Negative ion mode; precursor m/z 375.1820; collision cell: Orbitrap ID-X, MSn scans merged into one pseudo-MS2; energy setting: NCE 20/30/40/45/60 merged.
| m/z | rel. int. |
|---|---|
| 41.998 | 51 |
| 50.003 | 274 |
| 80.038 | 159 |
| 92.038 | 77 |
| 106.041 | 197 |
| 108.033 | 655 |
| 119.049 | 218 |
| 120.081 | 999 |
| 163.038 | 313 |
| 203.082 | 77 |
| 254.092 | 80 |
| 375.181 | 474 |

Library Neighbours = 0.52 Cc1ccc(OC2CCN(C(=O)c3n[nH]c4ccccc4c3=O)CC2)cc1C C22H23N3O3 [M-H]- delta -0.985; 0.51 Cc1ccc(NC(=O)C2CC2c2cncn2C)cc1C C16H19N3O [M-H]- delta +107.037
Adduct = [M-H]-
Formula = C22H24N4O2
Smiles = Cc1cccc(C)c1NC(=O)CNC(=O)c1cnn(Cc2ccccc2)c1C
